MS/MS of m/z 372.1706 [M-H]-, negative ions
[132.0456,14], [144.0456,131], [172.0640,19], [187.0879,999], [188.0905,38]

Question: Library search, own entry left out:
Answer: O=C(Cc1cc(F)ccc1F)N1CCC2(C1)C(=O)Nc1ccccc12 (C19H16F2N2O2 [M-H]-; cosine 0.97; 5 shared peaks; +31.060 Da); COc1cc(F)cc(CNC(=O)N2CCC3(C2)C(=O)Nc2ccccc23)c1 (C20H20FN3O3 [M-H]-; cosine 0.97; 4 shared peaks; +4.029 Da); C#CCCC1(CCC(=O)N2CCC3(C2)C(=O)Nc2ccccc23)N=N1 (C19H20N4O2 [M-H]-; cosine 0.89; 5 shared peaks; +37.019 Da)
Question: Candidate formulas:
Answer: C23H23N3O2 (-3.1 ppm), C16H28N3O5P (+3.3 ppm), C13H26F3N5O2S (+5.2 ppm); 66 CHNOPSFCl formulas within 10 ppm
Question: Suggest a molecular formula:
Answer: C23H23N3O2
Question: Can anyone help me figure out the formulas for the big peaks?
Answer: 187.0879 C11H11N2O-; 144.0456 C9H6NO-
Question: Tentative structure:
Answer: O=C(NCC1C2Cc3ccccc3C12)N1CCC2(C1)C(=O)Nc1ccccc12
Question: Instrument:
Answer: Bruker timsTOF Pro 2
Question: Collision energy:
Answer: 40 eV
Question: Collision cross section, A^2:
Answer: 196.1
